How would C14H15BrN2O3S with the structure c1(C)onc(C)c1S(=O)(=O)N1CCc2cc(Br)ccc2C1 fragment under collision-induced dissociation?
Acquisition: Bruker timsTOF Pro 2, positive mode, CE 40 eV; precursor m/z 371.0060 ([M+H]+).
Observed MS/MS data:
> 30 %: 209.993. 5–30 %: 212.004 183.984 162.024.
Ion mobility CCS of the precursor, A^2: 172.3
